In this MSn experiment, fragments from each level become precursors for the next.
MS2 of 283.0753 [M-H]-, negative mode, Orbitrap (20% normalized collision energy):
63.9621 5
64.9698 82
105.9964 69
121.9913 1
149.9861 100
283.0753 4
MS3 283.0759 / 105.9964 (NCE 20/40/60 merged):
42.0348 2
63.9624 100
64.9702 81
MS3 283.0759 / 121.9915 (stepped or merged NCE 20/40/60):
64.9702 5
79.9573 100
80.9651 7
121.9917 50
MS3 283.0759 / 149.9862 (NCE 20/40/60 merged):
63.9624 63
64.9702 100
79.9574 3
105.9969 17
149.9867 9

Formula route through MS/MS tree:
C12H15N2O4S-, minus C10H11NO2 gives C2H4NO2S-
C12H15N2O4S-, minus C10H11NO gives C2H4NO3S-
C12H15N2O4S-, minus C9H11N gives C3H4NO4S-
1. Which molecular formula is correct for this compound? C12H16N2O4S
2. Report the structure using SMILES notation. CC(NS(=O)(=O)N1CCc2ccccc2C1)C(=O)O
